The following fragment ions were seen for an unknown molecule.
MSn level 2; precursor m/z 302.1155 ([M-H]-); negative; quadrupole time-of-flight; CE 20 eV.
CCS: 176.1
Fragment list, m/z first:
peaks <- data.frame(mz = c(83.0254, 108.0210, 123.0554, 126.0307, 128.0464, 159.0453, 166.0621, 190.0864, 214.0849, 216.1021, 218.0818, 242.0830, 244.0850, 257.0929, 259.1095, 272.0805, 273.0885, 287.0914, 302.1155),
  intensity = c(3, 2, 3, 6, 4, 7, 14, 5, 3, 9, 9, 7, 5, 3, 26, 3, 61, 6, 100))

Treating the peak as [M-H]- leaves a neutral of 302.1155 + 1.0073 = 303.1228 Da.
Even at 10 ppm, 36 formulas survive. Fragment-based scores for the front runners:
C12H18FN3O5 -0.9 ppm, 79%
C15H17N3O4 +2.9 ppm, 98%
C10H18ClN7O2 +5.7 ppm, 94%
C9H18N7O3P +6.3 ppm, 98%
C10H17F4N3O3 +7.2 ppm, 77%
Tie-break: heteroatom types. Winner C15H17N3O4 (+2.9 ppm, RDBE 9); runner-up C9H18N7O3P needs more element kinds.
Fragments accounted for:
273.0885 C14H13N2O4-, loss of CH3N
259.1095 C14H15N2O3-, loss of isocyanic acid (CHNO)
242.0830 C14H12NO3-, loss of CH4N2O
218.0818 C12H12NO3-, loss of C3H4N2O
216.1021 C13H14NO2-, loss of C2H2N2O2
159.0453 C10H7O2-, loss of C5H9N3O2
126.0307 C4H4N3O2-, loss of C11H12O2
Annotated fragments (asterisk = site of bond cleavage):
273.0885 *C(=O)NC(*)C(=O)NC(C)c1cc2cccc(OC)c2o1
242.0830 *CC(*)C(=O)NC(C)c1cc2cccc(OC)c2o1
218.0818 *C(=O)NC(C)c1cc2cccc(OC)c2o1
126.0307 *NC(=O)C1CNC(=O)N1
Record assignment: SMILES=COc1cccc2cc(C(C)NC(=O)C3CNC(=O)N3)oc12; formula=C15H17N3O4
